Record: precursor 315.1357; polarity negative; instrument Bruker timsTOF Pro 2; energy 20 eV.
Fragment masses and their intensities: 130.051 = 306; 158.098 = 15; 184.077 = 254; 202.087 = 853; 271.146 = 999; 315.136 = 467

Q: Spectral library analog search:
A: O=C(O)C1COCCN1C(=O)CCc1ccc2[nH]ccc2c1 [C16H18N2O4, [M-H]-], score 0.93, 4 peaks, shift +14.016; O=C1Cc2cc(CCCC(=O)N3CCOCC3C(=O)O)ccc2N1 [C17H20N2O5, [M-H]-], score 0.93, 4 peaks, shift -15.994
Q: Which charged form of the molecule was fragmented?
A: [M-H]-
Q: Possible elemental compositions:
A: C10H26ClN4O3P (-0.4 ppm), C17H20N2O4 (+2.1 ppm), C11H21N6O3P (+5.4 ppm), C15H17FN6O (-5.7 ppm), C13H26ClFO5 (-7.3 ppm); 46 CHNOPSFCl formulas within 10 ppm
Q: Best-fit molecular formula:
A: C17H20N2O4
Q: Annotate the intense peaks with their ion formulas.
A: 271.146 C16H19N2O2-; 184.077 C12H10NO-; 130.051 C5H8NO3-
Q: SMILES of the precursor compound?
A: O=C(O)C1COCCN1C(=O)CCCc1c[nH]c2ccccc12
